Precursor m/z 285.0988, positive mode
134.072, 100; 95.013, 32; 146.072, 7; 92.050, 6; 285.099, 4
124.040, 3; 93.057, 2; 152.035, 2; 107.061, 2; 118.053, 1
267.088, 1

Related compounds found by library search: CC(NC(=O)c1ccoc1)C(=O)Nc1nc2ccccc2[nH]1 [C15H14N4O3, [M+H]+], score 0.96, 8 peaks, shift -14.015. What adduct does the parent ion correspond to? [M+H]+. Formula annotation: C14H12N4O3. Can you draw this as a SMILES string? c1ccc2nc(NC(=O)CNC(=O)c3ccoc3)[nH]c2c1. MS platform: Bruker timsTOF Pro 2. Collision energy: 20/40/60 eV combined. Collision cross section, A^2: 166.4.
